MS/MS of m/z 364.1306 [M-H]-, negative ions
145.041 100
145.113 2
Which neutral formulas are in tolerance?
C20H19N3O4 (+0.9 ppm), C10H25FN3O8P (+4.2 ppm), C20H19F4NO (-6.6 ppm), C15H25F2N3OS2 (-7.8 ppm); 88 CHNOPSFCl formulas within 10 ppm
Suggest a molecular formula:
C20H19N3O4
Give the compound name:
N-(3,4-dihydro-2H-1,5-benzodioxepin-7-yl)-3-(4-oxo-1,4-dihydrocinnolin-1-yl)propanamide
Can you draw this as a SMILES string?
c1cccc2c(=O)cnn(CCC(=O)Nc3ccc4c(c3)OCCCO4)c12
Instrument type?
Bruker timsTOF Pro 2
Collision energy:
40 eV
Collision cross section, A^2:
193.1
